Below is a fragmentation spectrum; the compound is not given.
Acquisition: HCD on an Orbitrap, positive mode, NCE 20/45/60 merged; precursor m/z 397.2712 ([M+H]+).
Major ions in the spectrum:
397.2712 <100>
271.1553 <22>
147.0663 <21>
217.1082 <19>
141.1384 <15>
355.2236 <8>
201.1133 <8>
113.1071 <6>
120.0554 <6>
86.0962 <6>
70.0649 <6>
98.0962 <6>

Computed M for [M+H]+: 397.2712 - 1.0073 = 396.2639
5 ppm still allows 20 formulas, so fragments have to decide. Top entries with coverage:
C14H34ClFN10 -0.3 ppm, 72%
C22H32N6O +0.4 ppm, 100%
C18H37FN2O6 +0.9 ppm, 57%
C19H33FN6O2 -2.5 ppm, 54%
Formula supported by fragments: C22H32N6O, +0.4 ppm, RDBE 10.
Diagnostic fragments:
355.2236 C19H27N6O+, loss of propene (C3H6)
271.1553 C15H19N4O+, loss of C7H14N2
217.1082 C11H13N4O+, loss of C11H20N2
147.0663 C7H7N4+, loss of C15H26N2O
141.1384 C8H17N2+, loss of C14H16N4O
Best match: CC(C)N1CCN(CC#CCOC2CCN(c3ccc4nccn4n3)CC2)CC1 [C22H32N6O]
